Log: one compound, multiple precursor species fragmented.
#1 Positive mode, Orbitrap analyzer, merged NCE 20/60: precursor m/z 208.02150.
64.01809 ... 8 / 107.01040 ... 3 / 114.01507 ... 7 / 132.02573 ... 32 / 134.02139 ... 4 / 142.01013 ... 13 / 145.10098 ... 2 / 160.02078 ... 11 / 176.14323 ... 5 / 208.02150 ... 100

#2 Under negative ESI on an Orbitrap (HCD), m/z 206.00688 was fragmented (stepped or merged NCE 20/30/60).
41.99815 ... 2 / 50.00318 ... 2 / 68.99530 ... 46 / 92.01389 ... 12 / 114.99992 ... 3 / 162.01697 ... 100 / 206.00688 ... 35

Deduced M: 207.0142 from 208.02150 as [M+H]+; 207.0142 from 206.00688 as [M-H]-.
formula: C7H4F3NO3
fragments: from the [M+H]+ precursor, 160.02078 C6H4F2NO2+; 142.01013 C6H2F2NO+; 134.02139 C5H3F3N+; 114.01507 C5H2F2N+; 64.01809 C4H2N+
smiles: O=C(O)c1ccc(C(F)(F)F)[nH]c1=O
